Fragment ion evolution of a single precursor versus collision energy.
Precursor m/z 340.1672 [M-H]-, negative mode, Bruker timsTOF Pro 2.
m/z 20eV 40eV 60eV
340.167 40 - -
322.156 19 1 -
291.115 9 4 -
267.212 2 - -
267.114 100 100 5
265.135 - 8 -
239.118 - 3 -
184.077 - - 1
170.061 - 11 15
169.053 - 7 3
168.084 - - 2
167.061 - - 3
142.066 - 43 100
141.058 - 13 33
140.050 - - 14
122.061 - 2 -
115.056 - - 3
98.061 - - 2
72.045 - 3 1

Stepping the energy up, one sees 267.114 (C16H15N2O2-) lose its lead to 142.066 (C10H8N-).
Fragments	322.156 C19H20N3O2-; 267.114 C16H15N2O2-; 170.061 C11H8NO-; 142.066 C10H8N-; 141.058 C10H7N-; 140.050 C10H6N-
Formula	C19H23N3O3
Name	2-[3-hydroxy-1-(5-phenyl-1H-pyrrole-2-carbonyl)piperidin-3-yl]-N-methylacetamide
Smiles	CNC(=O)CC1(O)CCCN(C(=O)c2ccc(-c3ccccc3)[nH]2)C1
